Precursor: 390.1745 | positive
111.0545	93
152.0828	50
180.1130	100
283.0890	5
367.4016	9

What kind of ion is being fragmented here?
[M+H]+
Formulas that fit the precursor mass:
C19H21F2N5O2 (+2.3 ppm), C20H30Cl2FNO (-4.2 ppm), C15H32ClNO6S (+8.6 ppm); 90 CHNOPSFCl formulas within 10 ppm
Deduce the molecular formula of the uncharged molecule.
C19H21F2N5O2
To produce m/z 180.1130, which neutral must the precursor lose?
C10H8F2N2O
What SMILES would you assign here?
COc1cc(N2CCN(C3CCN(c4c(F)cccc4F)C3=O)CC2)ncn1
MS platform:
Bruker timsTOF Pro 2
Which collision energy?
40 eV
CCS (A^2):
260.2
